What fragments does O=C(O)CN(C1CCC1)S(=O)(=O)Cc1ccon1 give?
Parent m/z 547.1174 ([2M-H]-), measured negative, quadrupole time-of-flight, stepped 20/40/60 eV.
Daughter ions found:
s, above 30% of base peak | 273.0547
m, 5-30% | 82.0317; 128.0721
w, below 5% | 79.9560
